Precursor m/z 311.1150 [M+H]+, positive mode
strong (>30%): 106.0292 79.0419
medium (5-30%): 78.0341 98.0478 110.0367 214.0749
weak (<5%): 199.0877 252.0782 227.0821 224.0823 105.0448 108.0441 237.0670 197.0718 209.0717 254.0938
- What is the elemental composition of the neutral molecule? C16H14N4O3
- Formula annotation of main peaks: 106.0292 C6H4NO+, 79.0419 C5H5N+, 78.0341 C5H4N+
- Rings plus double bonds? 12
- 2D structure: Cc1nnc(COc2ccc(NC(=O)c3ccncc3)cc2)o1
- Known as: N-{4-[(5-methyl-1,3,4-oxadiazol-2-yl)methoxy]phenyl}pyridine-4-carboxamide
- MS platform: Bruker timsTOF Pro 2
- CE: 40 eV
